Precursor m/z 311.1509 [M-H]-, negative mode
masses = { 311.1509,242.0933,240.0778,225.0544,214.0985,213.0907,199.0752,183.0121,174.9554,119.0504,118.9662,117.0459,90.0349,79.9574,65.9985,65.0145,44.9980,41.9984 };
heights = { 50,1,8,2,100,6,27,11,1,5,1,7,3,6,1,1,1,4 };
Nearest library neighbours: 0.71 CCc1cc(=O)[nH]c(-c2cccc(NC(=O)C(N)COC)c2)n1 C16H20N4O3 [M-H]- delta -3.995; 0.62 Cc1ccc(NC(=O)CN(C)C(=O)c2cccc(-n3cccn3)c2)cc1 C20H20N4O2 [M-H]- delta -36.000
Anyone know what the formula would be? C17H20N4O2
Elucidated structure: CCc1cc(=O)nc(-c2cccc(NC(=O)C3CCCN3)c2)[nH]1
MS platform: Orbitrap ID-X, MSn scans merged into one pseudo-MS2
Collision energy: merged NCE 20/40/45/60
